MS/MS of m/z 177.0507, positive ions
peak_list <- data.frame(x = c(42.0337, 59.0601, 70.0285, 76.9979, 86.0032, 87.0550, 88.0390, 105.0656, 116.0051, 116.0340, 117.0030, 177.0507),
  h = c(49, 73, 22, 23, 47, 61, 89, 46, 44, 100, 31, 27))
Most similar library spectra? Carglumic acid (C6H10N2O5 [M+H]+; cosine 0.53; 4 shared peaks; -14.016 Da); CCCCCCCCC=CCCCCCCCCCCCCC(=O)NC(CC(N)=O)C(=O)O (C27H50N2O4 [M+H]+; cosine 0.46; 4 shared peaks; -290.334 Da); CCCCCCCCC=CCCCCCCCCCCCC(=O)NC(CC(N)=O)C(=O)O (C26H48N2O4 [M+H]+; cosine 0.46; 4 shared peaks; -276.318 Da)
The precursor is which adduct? [M+H]+
Formula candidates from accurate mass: C5H8N2O5 (+0.6 ppm), C11H6F2 (-1.9 ppm), C6H12N2S2 (-4.4 ppm); 4 CHNOPSFCl formulas within 5 ppm
Which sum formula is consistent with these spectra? C5H8N2O5
Ontology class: Amino acids, peptides, and analogues
Propose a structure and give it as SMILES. NC(CNC(=O)C(=O)O)C(=O)O
Which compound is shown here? Dencichin
Instrument: Orbitrap ID-X
CE: NCE 15/20/60 merged
